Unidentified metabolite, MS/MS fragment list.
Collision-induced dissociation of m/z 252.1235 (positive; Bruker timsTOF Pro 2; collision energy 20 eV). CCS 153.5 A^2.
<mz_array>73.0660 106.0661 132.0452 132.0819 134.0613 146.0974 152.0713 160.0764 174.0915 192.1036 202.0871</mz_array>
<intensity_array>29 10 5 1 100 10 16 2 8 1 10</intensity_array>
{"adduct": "[M+H]+", "formula": "C13H17NO4", "smiles": "CCC(OC)C(=O)Nc1ccccc1CC(=O)O"}
